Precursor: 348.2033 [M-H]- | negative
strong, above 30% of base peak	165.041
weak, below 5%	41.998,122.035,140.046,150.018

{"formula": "C17H27N5O3", "groups": "amide, imidazole, pyrimidine", "smiles": "CC(C)CN(CC(C)C)C(=O)CCn1c(=O)c2[nH]cnc2n(C)c1=O", "instrument": "Orbitrap ID-X", "collision_energy": "NCE 45"}
